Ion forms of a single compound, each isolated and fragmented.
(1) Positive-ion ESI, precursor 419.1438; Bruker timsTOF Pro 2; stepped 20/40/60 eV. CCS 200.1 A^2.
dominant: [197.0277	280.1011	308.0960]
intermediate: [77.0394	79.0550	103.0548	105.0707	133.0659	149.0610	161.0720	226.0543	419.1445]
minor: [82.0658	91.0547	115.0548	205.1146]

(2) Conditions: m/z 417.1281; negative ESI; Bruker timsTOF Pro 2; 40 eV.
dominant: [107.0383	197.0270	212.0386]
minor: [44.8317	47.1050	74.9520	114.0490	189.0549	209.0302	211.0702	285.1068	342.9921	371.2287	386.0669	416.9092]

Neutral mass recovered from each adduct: 418.1365 from 419.1438 as [M+H]+, 418.1354 from 417.1281 as [M-H]-.
- Give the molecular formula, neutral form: C21H23FN2O4S
- Major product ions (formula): from the [M+H]+ precursor, 308.0960 C15H18NO4S+, 91.0547 C7H7+, 82.0658 C5H8N+
- Write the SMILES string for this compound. O=C(Nc1ccc(F)cc1)C1CCN(S(=O)(=O)c2ccc(OC3CC3)cc2)CC1
- Proper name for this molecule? 1-(4-cyclopropoxybenzenesulfonyl)-N-(4-fluorophenyl)piperidine-4-carboxamide
